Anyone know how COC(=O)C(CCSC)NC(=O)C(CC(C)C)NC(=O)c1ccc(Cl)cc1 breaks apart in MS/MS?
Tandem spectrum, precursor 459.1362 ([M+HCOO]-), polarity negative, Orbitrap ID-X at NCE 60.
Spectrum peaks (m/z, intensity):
30-100%:
41.998 [CNO-] 46.995 [CH3S-] 154.005
5-30%:
205.017 [C10H6ClN2O-] 222.068
